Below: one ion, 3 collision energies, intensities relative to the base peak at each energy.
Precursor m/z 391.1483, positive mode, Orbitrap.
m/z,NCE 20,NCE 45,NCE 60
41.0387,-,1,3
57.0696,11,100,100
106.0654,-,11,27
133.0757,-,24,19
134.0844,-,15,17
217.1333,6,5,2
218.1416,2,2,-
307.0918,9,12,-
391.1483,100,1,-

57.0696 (C4H9+) becomes the base peak at high energy, while 391.1483 (C20H24FN2O3S+) holds that role at low energy.
adduct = [M+H]+
fragments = 134.0844 C8H10N2+, 133.0757 C8H9N2+, 106.0654 C7H8N+, 57.0696 C4H9+
formula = C20H23FN2O3S
smiles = Cc1cc(F)ccc1S(=O)(=O)Nc1ccc2c(c1)N(C(=O)C(C)(C)C)CC2
